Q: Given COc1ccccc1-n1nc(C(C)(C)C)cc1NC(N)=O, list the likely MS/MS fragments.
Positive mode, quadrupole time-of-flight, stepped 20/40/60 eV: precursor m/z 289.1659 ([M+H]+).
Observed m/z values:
148.064; 75
149.070; 66
158.061; 41
175.078; 57
189.093; 46
190.099; 155
201.054; 56
216.077; 151
230.130; 49
242.093; 106
246.161; 221
256.109; 46
257.117; 48
272.140; 628
289.167; 999
